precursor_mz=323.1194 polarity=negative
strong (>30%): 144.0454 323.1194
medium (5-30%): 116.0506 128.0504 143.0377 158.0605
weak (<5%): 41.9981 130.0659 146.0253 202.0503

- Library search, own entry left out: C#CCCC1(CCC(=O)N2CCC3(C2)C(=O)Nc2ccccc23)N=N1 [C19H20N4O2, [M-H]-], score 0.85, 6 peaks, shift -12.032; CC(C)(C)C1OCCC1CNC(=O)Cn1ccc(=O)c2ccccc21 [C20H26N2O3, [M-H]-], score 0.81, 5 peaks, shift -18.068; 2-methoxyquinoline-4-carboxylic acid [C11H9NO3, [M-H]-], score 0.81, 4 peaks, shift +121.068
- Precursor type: [M-H]-
- Deduce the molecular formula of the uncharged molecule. C19H17FN2O2
- Write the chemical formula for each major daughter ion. 158.0605 C10H8NO-, 144.0454 C9H6NO-, 143.0377 C9H5NO-, 130.0659 C9H8N-, 128.0504 C9H6N-, 116.0506 C8H6N-
- Characteristic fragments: 41.9981 = cyanate
- Title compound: N-[2-(4-fluorophenyl)ethyl]-6-methoxyquinoline-4-carboxamide
- Structure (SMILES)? COc1ccc2nccc(C(=O)NCCc3ccc(F)cc3)c2c1
- Which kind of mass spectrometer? Orbitrap ID-X, MSn scans merged into one pseudo-MS2
- CE: merged NCE 20/30/40/60
